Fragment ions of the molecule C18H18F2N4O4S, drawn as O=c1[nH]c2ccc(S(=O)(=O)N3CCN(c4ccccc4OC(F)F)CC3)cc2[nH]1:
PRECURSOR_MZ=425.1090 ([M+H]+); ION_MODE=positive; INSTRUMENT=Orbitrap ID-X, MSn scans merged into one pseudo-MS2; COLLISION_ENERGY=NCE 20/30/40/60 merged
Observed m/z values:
- +++, over 30%: 186.073,228.107
- ++, 5 to 30%: 161.107,207.093,425.109,134.060,104.049,105.057,91.054,153.058,77.039,95.049,118.065,133.076,138.071,180.106
- +, up to 5%: 208.101,227.099,145.076,187.087
